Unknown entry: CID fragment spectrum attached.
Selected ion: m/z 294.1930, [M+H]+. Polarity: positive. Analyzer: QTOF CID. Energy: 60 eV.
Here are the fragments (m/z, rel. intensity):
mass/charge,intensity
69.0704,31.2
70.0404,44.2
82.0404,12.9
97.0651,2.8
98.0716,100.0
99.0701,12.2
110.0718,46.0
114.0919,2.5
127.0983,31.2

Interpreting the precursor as [M+H]+ gives M = 294.1930 - 1.0073, i.e. 293.1857 Da.
8 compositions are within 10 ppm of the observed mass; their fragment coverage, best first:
C14H23N5O2 +1.9 ppm, 96%
C11H24FN5O3 -2.0 ppm, 75%
C12H28N3O3P -3.8 ppm, 75%
C9H24ClN9 +4.8 ppm, 75%
Looks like C14H23N5O2 is the answer: fragments fit, +1.9 ppm, RDBE 6.
Which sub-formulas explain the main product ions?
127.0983 C5H11N4+, loss of C9H13NO2
110.0718 C5H8N3+, loss of C9H16N2O2
98.0716 C4H8N3+, loss of C10H16N2O2
82.0404 C3H4N3+, loss of C11H20N2O2
70.0404 C2H4N3+, loss of C12H20N2O2
69.0704 C5H9+, loss of C9H15N5O2
Which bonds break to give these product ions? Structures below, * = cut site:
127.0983 *NCc1nncn1CC
110.0718 *Cc1nncn1CC
98.0716 *c1nncn1CC
70.0404 *c1nncn1*
Formula C14H23N5O2 - structure CCn1cnnc1CNC(=O)CCNC(=O)C1CCCC1.
